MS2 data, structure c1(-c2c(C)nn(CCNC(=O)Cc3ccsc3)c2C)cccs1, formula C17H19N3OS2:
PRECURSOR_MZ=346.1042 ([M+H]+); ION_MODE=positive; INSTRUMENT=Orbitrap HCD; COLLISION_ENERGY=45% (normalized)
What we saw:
Mass      rel. int. Annotation
-----------------------------
44.049    0.07      C2H6N+
97.010    0.34      C5H5S+
106.028   0.02
124.021   0.07      C6H6NS+
168.048   1.00      C8H10NOS+
179.064   0.09      C9H11N2S+
205.079   0.04      C11H13N2S+
242.064   0.10
346.101   0.09
